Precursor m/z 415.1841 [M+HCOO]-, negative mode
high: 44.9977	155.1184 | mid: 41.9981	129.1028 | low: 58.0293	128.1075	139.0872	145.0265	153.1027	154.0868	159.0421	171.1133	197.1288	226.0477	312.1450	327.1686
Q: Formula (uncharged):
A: C19H25F3N2O2
Q: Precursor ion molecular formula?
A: C20H26F3N2O4-
Q: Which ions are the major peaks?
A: 155.1184 C8H15N2O-, 129.1028 C6H13N2O-, 41.9981 CNO-
Q: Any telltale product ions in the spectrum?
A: 41.9981 = cyanate
Q: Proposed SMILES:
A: CCC(C)C(NC(C)=O)C(=O)NC1CC(c2ccc(C(F)(F)F)cc2)C1
Q: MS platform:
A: Orbitrap ID-X
Q: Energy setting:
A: NCE 60
